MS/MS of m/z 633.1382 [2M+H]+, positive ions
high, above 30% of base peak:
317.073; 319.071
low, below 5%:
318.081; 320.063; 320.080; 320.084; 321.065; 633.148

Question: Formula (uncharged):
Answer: C13H17ClN2O3S
Question: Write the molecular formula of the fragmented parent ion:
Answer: C26H35Cl2N4O6S2+
Question: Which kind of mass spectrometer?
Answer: Bruker timsTOF Pro 2
Question: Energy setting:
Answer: 20 eV
Question: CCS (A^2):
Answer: 236.8
